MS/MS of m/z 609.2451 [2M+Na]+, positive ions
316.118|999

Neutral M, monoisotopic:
293.1277
Predicted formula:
C16H15N5O
MS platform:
Bruker timsTOF Pro 2
CE:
40 eV
CCS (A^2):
263.7
